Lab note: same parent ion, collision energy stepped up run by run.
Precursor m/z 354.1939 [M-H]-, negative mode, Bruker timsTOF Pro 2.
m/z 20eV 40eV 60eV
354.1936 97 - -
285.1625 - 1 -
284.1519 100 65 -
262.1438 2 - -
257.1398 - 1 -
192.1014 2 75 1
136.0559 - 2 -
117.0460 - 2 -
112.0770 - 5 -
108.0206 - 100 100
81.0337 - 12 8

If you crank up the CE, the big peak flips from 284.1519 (C15H18N5O-) to 108.0206 (C4H2N3O-).
- Which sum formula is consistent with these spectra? C19H25N5O2
- Resolved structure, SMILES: CCCC(=O)N1CCCC(C(=O)Nc2cnn(Cc3ccccn3)c2)C1
